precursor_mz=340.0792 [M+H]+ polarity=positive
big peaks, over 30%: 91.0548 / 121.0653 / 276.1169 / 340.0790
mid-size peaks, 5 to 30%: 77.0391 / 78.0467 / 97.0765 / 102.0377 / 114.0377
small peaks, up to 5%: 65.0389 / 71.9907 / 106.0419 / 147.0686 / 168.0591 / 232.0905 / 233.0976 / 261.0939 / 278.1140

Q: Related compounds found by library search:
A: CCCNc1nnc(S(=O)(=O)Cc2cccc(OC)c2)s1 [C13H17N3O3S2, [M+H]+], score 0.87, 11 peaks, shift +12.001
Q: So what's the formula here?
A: C14H17N3O3S2
Q: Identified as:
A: 2-[(3-methoxyphenyl)methanesulfonyl]-5-(pyrrolidin-1-yl)-1,3,4-thiadiazole
Q: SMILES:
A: COc1cccc(CS(=O)(=O)c2nnc(N3CCCC3)s2)c1
Q: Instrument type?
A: Bruker timsTOF Pro 2
Q: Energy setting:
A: 20/40/60 eV combined
Q: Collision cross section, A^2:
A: 173.5
